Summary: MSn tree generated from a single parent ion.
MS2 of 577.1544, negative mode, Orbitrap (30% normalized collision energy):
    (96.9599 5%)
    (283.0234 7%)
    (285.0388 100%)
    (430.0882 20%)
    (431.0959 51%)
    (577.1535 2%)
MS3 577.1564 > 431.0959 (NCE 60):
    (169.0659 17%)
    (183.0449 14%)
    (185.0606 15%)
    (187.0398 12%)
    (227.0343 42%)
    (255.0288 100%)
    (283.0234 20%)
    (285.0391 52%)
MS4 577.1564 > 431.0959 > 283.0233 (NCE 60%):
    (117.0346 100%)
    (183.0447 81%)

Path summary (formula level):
C27H29O14- -(C6H10O4)-> C21H19O10- -(C6H12O4)-> C15H7O6-
Which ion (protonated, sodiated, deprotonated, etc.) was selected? [M-H]-. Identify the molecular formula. C27H30O14. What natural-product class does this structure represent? Shikimates and Phenylpropanoids > Flavonoids > Flavonols. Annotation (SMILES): CC1OC(Oc2cc(O)c3c(=O)c(OC4OC(C)C(O)C(O)C4O)c(-c4ccc(O)cc4)oc3c2)C(O)C(O)C1O. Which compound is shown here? Kaempferitrin. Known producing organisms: Arabidopsis thaliana, Chenopodiastrum murale, among others.
